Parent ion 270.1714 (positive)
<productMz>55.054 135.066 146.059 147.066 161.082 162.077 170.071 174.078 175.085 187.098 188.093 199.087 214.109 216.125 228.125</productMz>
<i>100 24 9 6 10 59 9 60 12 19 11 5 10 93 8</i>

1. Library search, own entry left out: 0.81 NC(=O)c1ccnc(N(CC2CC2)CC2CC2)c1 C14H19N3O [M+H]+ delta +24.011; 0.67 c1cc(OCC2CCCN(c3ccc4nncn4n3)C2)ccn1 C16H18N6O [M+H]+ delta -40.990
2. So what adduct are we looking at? [M+H]+
3. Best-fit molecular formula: C15H19N5
4. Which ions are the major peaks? 216.125 C11H14N5+; 214.109 C11H12N5+; 188.093 C9H10N5+; 175.085 C8H9N5+; 174.078 C8H8N5+; 162.077 C7H8N5+; 146.059 C7H6N4+; 55.054 C4H7+
5. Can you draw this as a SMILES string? Nc1ccc2c(N(CC3CC3)CC3CC3)ncnc2n1
6. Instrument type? Orbitrap ID-X
7. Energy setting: NCE 45%
